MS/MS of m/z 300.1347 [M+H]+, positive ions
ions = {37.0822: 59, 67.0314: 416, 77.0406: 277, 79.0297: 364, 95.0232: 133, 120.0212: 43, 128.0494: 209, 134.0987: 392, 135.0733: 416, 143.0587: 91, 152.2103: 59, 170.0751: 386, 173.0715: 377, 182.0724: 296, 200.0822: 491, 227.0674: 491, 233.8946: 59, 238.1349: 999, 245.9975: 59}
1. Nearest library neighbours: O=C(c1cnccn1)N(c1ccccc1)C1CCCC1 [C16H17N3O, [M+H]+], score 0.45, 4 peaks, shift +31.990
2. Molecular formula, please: C16H17N3O3
3. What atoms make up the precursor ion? C16H18N3O3+
4. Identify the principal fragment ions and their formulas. 182.0724 C11H8N3+; 134.0987 C9H12N+; 79.0297 C4H3N2+
5. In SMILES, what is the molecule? CC(C)(C)c1ccc(NC(=O)c2cnc(C(=O)O)cn2)cc1
6. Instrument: Bruker timsTOF Pro 2
7. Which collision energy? 40 eV
8. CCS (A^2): 179.3
